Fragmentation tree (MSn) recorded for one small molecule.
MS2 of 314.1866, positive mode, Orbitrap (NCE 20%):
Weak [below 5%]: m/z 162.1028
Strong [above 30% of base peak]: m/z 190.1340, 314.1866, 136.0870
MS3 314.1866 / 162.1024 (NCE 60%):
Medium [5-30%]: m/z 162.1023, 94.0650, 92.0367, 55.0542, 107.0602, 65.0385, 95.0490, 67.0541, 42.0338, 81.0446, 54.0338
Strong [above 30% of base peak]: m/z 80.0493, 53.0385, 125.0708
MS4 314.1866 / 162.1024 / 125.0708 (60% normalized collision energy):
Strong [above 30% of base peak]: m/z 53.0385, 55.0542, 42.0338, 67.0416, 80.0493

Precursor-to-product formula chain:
C18H24N3O2+, minus C9H12O2 gives C9H12N3+
How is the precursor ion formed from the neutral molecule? [M+H]+. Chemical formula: C18H23N3O2. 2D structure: COc1ccc(OC2CCN(c3ncc(C)c(C)n3)CC2)cc1.
